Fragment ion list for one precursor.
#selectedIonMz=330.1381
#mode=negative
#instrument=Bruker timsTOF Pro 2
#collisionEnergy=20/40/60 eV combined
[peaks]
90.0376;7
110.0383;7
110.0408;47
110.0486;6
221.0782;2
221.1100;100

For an [M-H]- ion, the uncharged species has mass 330.1381 + 1.0073 = 331.1454 Da.
Accurate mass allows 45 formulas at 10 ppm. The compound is C16H18FN5O2 (+2.8 ppm, 10 rings plus double bonds).
Explaining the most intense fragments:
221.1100 C12H14FN2O-, loss of C4H3N3O
110.0408 C6H5FN-, loss of C10H12N4O2
All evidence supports C16H18FN5O2 with the connectivity O=C(Nc1cccc(F)c1)C1CCN(C(=O)Nc2cn[nH]c2)CC1.
